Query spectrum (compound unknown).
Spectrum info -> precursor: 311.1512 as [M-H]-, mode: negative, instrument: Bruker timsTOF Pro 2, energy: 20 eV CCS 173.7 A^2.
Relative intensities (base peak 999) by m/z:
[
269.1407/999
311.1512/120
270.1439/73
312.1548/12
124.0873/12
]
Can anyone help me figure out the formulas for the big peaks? 269.1407 C15H17N4O-. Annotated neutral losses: C2H2O (ketene) to 269.1407. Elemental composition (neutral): C17H20N4O2. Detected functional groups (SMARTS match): amide; benzene ring; pyrazole. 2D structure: CCn1ncc(C)c1NC(=O)C1Cc2ccccc2N1C(C)=O. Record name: (2S)-1-acetyl-N-(1-ethyl-4-methyl-1H-pyrazol-5-yl)-2,3-dihydro-1H-indole-2-carboxamide.
